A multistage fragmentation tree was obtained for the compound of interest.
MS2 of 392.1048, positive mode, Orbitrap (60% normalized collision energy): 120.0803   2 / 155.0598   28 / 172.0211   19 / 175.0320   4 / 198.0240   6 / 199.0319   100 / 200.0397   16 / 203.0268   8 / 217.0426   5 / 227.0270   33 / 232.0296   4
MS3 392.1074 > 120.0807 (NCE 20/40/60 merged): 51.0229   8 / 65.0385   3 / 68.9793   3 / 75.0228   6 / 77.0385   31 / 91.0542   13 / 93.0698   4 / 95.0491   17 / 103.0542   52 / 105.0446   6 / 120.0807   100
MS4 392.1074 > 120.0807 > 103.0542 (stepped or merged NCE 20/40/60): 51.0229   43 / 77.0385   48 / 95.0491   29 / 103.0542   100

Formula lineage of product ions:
C21H18N3O3S+ -(C13H8N2O3S)-> C8H10N+ -(H3N)-> C8H7+
Q: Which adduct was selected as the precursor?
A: [M+H]+
Q: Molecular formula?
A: C21H17N3O3S
Q: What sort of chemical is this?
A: Amino acids, peptides, and analogues
Q: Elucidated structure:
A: O=C(NC(Cc1ccccc1)C(=O)O)c1ccc2nc(-n3cccc3)sc2c1
